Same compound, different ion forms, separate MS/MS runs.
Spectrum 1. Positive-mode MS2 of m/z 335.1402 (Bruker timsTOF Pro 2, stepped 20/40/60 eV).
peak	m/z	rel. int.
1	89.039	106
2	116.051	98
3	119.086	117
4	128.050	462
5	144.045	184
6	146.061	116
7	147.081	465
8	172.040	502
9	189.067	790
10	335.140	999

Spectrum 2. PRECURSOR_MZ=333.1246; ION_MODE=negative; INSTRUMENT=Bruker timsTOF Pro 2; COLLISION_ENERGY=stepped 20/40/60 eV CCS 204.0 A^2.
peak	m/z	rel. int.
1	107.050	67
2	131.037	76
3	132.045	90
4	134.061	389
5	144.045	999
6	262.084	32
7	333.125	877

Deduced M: 334.1329 from 335.1402 as [M+H]+; 334.1319 from 333.1246 as [M-H]-.
Neutral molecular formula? C20H18N2O3
Give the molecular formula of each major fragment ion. from the [M-H]- precursor, 144.045 C9H6NO-; 134.061 C8H8NO-; 132.045 C8H6NO-; 131.037 C8H5NO-; 107.050 C7H7O-
Predicted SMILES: Cc1cccc2c1OCCC2NC(=O)c1c[nH]c(=O)c2ccccc12
